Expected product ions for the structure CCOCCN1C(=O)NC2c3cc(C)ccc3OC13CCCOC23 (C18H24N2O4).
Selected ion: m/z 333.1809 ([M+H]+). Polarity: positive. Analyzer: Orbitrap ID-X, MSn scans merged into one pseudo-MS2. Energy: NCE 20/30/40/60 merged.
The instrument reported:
productMz:87.0551; intensity:8
productMz:90.0912; intensity:5
productMz:91.0541; intensity:6
productMz:115.0541; intensity:7
productMz:145.0646; intensity:44
productMz:159.0438; intensity:5
productMz:171.0803; intensity:7
productMz:173.0596; intensity:15
productMz:201.0909; intensity:100
productMz:218.1176; intensity:6
productMz:287.1390; intensity:42
productMz:333.1806; intensity:24
